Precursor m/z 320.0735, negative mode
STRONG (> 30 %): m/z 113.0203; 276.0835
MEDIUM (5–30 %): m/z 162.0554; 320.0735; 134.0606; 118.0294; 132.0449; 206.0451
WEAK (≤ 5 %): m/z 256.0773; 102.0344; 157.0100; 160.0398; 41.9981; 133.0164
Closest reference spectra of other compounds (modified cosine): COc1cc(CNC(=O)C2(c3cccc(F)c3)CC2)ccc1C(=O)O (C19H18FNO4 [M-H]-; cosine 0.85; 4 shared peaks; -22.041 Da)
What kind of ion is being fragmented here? [M-H]-
Which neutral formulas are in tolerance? C11H14ClF2N5O2 (+1.1 ppm), C16H13F2NO4 (-1.5 ppm), C8H15ClF3N5O3 (-2.4 ppm); 37 CHNOPSFCl formulas within 5 ppm
Proposed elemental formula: C16H13F2NO4
Which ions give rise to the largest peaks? 276.0835 C15H12F2NO2-, 162.0554 C9H8NO2-, 134.0606 C8H8NO-, 118.0294 C7H4NO-, 113.0203 C6H3F2-
Identify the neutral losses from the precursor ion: CO2 (carbon dioxide) to 276.0835
What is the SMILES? COc1cc(CNC(=O)c2cc(F)ccc2F)ccc1C(=O)O
MS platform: Orbitrap ID-X
CE: NCE 15
